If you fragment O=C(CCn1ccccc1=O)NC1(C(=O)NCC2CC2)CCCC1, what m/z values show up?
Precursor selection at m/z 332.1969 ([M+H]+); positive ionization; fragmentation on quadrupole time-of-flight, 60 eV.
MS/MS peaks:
78.035/61
84.082/999
96.046/303
138.092/71
